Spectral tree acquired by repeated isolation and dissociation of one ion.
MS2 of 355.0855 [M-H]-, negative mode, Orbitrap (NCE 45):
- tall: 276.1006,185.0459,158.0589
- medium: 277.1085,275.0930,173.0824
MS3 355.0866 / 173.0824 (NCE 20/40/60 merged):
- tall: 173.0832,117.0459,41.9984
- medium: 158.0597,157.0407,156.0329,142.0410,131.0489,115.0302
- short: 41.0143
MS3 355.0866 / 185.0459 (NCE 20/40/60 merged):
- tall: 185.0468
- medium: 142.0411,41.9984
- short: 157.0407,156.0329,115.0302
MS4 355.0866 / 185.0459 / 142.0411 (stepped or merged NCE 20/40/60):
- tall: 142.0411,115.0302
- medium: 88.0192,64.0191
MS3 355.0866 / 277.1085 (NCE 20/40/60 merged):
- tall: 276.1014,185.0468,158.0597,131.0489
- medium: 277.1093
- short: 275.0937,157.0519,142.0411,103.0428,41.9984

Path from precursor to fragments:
C17H15N4O3S-, minus C8H10O2S gives C9H5N4O-, minus CHNO gives C8H4N3-
C17H15N4O3S-, minus CH2O2S gives C16H13N4O-
Which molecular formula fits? C17H16N4O3S
What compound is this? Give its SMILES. CS(=O)(=O)Cc1ccc(C(=O)Nc2cccc(-c3ncn[nH]3)c2)cc1
